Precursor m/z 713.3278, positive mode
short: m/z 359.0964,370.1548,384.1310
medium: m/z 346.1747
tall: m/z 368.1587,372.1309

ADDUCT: [2M+Na]+
FORMULA: C18H23N3O4
RDBE: 9
INSTRUMENT: Bruker timsTOF Pro 2
COLLISION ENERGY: 20 eV
CCS: 257.4
